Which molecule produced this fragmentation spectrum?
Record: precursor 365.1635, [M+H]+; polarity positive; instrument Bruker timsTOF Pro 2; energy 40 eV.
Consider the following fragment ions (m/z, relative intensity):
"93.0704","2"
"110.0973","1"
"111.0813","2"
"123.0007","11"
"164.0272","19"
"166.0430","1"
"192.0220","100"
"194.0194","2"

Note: [M+H]+ assumed; M = 365.1635 - 1.0073 = 364.1562 Da.
Mass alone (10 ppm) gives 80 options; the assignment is C19H25ClN2O3, error +2.3 ppm, RDBE 8.
Fragment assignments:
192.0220 C10H7ClNO+, loss of C9H19NO2
164.0272 C9H7ClN+, loss of C10H19NO3
The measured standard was 3-chloro-N-[3-ethoxy-1-(hydroxymethyl)-2,2-dimethylcyclobutyl]-1-methyl-1H-indole-2-carboxamide (C19H25ClN2O3), SMILES CCOC1CC(CO)(NC(=O)c2c(Cl)c3ccccc3n2C)C1(C)C.
